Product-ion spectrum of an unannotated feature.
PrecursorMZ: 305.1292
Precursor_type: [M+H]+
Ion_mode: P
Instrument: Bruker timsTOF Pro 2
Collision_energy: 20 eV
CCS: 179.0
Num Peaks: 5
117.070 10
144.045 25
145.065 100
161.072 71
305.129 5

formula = C19H16N2O2
rdbe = 13
groups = amide; nitrile; benzene ring; furan
smiles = N#CCc1ccc(C(=O)NCCc2cc3ccccc3o2)cc1
